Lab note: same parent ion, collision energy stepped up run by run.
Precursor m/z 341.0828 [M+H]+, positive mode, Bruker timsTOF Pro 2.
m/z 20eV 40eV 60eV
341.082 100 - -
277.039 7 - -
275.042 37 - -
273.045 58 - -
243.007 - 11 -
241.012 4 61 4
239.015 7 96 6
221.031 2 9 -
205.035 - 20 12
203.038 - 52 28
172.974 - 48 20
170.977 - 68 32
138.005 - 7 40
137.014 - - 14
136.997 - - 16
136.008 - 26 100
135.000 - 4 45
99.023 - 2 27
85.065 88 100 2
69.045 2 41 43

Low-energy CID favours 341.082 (C16H19Cl2N2O2+), whereas high-energy CID favours 136.008 (C8H5Cl+).
Assign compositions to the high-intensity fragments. 273.045 C13H15Cl2O2+; 239.015 C11H9Cl2N2+; 203.038 C10H13Cl2+; 170.977 C8H5Cl2+; 136.008 C8H5Cl+; 135.000 C8H4Cl+; 85.065 C5H9O+; 69.045 C3H5N2+. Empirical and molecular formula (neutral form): C16H18Cl2N2O2. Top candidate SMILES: CC(C)CC(=O)OC(Cn1ccnc1)c1ccc(Cl)cc1Cl. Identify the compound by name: 1-(2,4-dichlorophenyl)-2-(1H-imidazol-1-yl)ethyl 3-methylbutanoate.
